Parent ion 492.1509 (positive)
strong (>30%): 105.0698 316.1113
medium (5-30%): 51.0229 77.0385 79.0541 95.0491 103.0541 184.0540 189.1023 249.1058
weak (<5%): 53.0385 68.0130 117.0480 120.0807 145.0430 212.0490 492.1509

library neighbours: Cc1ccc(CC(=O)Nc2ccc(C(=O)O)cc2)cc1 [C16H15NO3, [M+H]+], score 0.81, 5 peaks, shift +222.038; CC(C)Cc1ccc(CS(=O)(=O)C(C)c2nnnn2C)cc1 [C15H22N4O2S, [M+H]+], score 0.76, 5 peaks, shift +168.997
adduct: [M+H]+
neutral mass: 491.1450
formula: C25H25N5O2S2
fragments: 316.1113 C16H18N3O2S+, 105.0698 C8H9+, 51.0229 C4H3+
diagnostic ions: 77.0385 = phenyl
smiles: CCC(Sc1nc(=O)cc(N)n1CCc1ccccc1)C(=O)Nc1nc(-c2ccccc2)cs1
instrument: Orbitrap ID-X, MSn scans merged into one pseudo-MS2
collision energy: merged NCE 15/20/40/60
